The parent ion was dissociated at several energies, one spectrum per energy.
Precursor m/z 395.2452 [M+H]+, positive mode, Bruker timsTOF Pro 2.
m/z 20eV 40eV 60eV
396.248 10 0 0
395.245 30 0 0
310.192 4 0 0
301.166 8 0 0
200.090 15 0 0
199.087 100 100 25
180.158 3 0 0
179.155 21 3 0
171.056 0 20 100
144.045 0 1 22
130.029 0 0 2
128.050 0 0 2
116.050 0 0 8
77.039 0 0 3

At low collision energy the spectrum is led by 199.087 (C12H11N2O+); at high energy, 171.056 (C10H7N2O+) takes over.
Determine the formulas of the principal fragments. 199.087 C12H11N2O+; 179.155 C11H19N2+; 171.056 C10H7N2O+
What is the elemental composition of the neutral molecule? C23H30N4O2
Structure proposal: CCn1ncc(C(=O)N2CCN(C(C)=O)C3(CCCCC3)C2)c1-c1ccccc1
